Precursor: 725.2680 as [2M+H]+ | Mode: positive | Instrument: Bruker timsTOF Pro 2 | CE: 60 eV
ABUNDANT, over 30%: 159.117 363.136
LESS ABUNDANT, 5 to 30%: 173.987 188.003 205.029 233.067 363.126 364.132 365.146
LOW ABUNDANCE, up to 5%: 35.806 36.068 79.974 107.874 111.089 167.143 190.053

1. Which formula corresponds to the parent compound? C18H22N2O4S
2. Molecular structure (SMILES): c1cc(C)cc(C2(NC(=O)c3coc(S(=O)(=O)NC)c3)CCCC2)c1
3. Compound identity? N-[1-(3-methylphenyl)cyclopentyl]-5-(methylsulfamoyl)furan-3-carboxamide
